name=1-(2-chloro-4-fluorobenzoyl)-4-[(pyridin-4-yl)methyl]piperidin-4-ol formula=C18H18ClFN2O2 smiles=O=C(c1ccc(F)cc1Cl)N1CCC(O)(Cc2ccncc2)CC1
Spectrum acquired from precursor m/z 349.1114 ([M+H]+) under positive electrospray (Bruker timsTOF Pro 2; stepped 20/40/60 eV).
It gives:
[94.066:100] [C6H8N+] [349.112:51] [C18H19ClFN2O2+] [156.986:45] [C7H3ClFO+] [331.101:24] [C18H17ClFN2O+] [93.058:8] [C6H7N+] [128.991:7] [C6H3ClF+] [174.012:7] [C7H6ClFNO+] [78.035:3]
